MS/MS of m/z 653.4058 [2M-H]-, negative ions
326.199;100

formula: C18H25N5O
fragments: 326.199 C18H24N5O-
instrument: Bruker timsTOF Pro 2
collision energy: 20 eV
ccs: 258.7
